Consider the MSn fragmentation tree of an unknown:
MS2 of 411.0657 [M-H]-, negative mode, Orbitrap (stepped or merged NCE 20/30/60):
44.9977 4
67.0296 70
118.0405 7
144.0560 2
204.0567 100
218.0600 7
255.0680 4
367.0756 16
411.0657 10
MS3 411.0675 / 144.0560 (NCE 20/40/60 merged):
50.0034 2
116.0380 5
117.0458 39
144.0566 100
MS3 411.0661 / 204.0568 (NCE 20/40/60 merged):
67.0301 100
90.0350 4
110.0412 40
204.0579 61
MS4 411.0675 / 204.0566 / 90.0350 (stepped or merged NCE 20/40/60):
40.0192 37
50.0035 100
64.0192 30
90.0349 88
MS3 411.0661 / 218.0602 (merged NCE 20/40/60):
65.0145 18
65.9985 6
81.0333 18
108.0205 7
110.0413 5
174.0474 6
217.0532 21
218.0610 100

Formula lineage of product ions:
C20H13ClFN4O3-, minus C7H7ClFNO3 gives C13H6N3-, minus C7H2N2 gives C6H4N-
1. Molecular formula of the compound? C20H14ClFN4O3
2. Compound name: 7-(4-CHLOROPHENYL)-3-[(4-FLUOROPHENYL)CARBAMOYL]-4H,7H-PYRAZOLO[1,5-A]PYRIMIDINE-5-CARBOXYLIC ACID
3. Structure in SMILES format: O=C(O)C1=CC(c2ccc(Cl)cc2)n2ncc(C(=O)Nc3ccc(F)cc3)c2N1
